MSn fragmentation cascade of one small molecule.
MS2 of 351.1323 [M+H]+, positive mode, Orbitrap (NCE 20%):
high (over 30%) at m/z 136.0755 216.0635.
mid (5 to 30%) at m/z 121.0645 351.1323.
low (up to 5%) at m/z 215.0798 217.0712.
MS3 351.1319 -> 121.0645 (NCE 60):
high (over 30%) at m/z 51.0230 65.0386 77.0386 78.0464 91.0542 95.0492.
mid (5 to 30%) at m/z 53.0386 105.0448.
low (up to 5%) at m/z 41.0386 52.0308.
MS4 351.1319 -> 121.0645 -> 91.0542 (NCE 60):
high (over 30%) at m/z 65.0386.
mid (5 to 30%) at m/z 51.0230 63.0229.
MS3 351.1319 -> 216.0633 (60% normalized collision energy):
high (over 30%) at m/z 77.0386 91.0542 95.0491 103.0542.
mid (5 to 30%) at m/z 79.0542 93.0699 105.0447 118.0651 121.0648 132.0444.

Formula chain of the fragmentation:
C18H18F3N2O2+ -(C8H9NO)-> C10H9F3NO+
1. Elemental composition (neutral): C18H17F3N2O2
2. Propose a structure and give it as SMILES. COc1cccc(C=NN(C(=O)C(F)(F)F)c2ccc(C)cc2C)c1
